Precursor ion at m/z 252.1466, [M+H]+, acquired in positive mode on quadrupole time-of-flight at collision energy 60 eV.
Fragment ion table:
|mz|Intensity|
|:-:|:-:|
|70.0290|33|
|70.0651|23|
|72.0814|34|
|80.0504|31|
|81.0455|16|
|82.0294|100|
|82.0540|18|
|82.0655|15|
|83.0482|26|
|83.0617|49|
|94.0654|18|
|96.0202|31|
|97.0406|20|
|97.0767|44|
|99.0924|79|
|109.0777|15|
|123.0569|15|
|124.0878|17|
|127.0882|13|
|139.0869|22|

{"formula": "C11H17N5O2", "groups": "amide; lactam; piperazine", "smiles": "CCn1nncc1C(=O)N1CC(=O)N(C)C(C)C1"}
